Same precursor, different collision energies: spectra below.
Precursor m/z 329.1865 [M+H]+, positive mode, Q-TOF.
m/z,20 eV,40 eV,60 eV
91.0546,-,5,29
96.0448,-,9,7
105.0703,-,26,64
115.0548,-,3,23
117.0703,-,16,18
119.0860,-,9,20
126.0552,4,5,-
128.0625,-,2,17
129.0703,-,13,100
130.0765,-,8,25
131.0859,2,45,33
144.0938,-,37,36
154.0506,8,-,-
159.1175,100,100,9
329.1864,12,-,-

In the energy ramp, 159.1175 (C12H15+) starts as the base peak and 129.0703 (C10H9+) ends as it.
Q: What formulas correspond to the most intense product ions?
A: 159.1175 C12H15+; 144.0938 C11H12+; 131.0859 C10H11+; 129.0703 C10H9+; 128.0625 C10H8+; 119.0860 C9H11+; 117.0703 C9H9+; 115.0548 C9H7+
Q: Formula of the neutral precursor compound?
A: C19H24N2O3
Q: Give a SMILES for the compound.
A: Cc1ccc2c(c1)CN(C(=O)COCc1cc(C)on1)C(C)(C)C2
